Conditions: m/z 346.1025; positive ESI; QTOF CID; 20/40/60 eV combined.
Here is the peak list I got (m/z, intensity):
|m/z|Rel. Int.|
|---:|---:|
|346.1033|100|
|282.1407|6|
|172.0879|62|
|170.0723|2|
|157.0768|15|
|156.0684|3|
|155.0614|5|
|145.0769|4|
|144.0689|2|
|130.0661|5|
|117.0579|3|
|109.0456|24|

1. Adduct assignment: [M+H]+
2. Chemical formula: C17H16FN3O2S
3. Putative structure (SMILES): O=S(=O)(Cc1ccccc1F)NCc1ccccc1-n1ccnc1
